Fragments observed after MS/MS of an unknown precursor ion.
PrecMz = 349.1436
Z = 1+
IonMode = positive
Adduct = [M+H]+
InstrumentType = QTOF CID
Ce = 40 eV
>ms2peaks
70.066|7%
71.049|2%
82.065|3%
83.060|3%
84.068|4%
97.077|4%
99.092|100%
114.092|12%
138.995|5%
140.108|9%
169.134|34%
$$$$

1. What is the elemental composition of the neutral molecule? C17H21ClN4O2
2. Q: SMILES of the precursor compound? CC(C)C(=O)N1CCN(Cc2noc(-c3ccc(Cl)cc3)n2)CC1
